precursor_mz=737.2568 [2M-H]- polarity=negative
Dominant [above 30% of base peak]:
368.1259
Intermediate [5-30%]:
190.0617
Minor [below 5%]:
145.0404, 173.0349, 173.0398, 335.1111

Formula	C19H19N3O5
Fragments	368.1259 C19H18N3O5-, 190.0617 C9H8N3O2-
Rdbe	12
Groups	carboxylic acid; amide; methoxy; benzene ring; imidazole
Smiles	COc1ccc(C(CC(=O)O)NC(=O)Cn2c(=O)[nH]c3ccccc32)cc1
Name	3-(4-methoxyphenyl)-3-[2-(2-oxo-2,3-dihydro-1H-1,3-benzodiazol-1-yl)acetamido]propanoic acid
Instrument	Bruker timsTOF Pro 2
Collision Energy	40 eV
Ccs	252.8
